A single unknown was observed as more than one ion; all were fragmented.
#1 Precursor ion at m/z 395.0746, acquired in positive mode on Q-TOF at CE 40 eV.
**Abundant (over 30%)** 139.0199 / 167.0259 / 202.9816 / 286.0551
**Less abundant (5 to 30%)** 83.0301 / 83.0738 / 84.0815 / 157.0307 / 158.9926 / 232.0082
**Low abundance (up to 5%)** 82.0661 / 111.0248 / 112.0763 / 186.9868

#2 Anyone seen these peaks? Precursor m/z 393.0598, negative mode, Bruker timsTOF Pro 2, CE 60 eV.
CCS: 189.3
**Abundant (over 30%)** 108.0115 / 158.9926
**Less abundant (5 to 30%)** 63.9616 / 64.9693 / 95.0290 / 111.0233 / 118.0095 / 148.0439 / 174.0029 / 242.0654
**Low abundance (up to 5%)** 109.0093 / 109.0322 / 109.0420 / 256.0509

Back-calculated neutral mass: 394.0673 from 395.0746 as [M+H]+, 394.0671 from 393.0598 as [M-H]-.
Formula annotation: C14H19FN2O6S2
Determine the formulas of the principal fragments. from the [M-H]- precursor, 242.0654 C11H13FNO2S-, 174.0029 C6H5FNO2S-, 158.9926 C6H4FO2S-, 108.0115 C2H6NO2S-, 64.9693 HO2S-
Compound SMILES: CN(C)S(=O)(=O)C1CCCN(S(=O)(=O)c2cc(F)cc(C(=O)O)c2)C1
Identify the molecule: 3-{[3-(dimethylsulfamoyl)piperidin-1-yl]sulfonyl}-5-fluorobenzoic acid
